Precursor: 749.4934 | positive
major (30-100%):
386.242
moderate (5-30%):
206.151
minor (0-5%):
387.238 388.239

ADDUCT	[2M+Na]+
FORMULA	C20H33N3O3
PRECURSOR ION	C40H66N6NaO6+
RDBE	6
GROUPS	alcohol, tertiary amine, urea, piperidine, furan
NAME	N-[2-(dimethylamino)-2-(furan-2-yl)ethyl]-2-(2-hydroxycyclohexyl)piperidine-1-carboxamide
SMILES	CN(C)C(CNC(=O)N1CCCCC1C1CCCCC1O)c1ccco1
INSTRUMENT	Bruker timsTOF Pro 2
COLLISION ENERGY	40 eV
CCS	273.4
